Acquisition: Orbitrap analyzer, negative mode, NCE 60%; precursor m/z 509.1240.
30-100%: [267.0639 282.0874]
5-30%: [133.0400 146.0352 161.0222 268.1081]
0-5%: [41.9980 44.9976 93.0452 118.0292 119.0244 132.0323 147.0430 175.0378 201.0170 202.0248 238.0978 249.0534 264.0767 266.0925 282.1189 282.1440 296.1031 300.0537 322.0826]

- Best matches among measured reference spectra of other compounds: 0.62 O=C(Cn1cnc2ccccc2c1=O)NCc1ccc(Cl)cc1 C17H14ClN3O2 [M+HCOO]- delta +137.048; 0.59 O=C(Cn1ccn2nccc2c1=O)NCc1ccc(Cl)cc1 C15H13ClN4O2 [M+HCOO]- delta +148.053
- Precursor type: [M+HCOO]-
- What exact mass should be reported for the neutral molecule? 464.1251
- Candidate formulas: C16H23Cl2FN8O3 (+0.8 ppm), C24H21ClN4O4 (+1.4 ppm), C13H24Cl2F2N8O4 (-1.7 ppm); 177 CHNOPSFCl formulas within 5 ppm
- State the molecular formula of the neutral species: C24H21ClN4O4
- If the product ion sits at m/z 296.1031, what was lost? C9H8ClNO3
- Structure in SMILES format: c1ccnc2c(=O)n(Cc3ccc(OC)cc3)c(=O)n(CC(=O)NCc3ccccc3Cl)c12
